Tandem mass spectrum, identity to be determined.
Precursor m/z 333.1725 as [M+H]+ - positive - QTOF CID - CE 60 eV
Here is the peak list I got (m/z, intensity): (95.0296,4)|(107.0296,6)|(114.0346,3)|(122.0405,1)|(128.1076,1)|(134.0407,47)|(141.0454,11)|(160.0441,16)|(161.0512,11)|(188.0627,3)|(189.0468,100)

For [M+H]+ the neutral molecule weighs 333.1725 - 1.0073 = 332.1652.
10 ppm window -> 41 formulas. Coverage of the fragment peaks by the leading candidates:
C18H25N2O2P -0.4 ppm, 66%
C17H21FN4O2 +1.1 ppm, 100%
C12H24N6O3S +6.5 ppm, 88%
m/z 95.0296 is explained by C17H21FN4O2 as C6H4F+; no subformula of C12H24N6O3S matches it.
In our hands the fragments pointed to C17H21FN4O2: +1.1 ppm, RDBE 9.
Peak-by-peak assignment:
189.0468 C10H6FN2O+, loss of C7H16N2O
188.0627 C10H7FN3+, loss of C7H15NO2
161.0512 C9H6FN2+, loss of C8H16N2O2
160.0441 C9H5FN2+, loss of C8H17N2O2
95.0296 C6H4F+, loss of C11H18N4O2
Top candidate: 1-(4-fluorophenyl)-N-[2-(morpholin-4-yl)propyl]-1H-pyrazole-3-carboxamide, C17H21FN4O2, SMILES CC(CNC(=O)c1ccn(-c2ccc(F)cc2)n1)N1CCOCC1
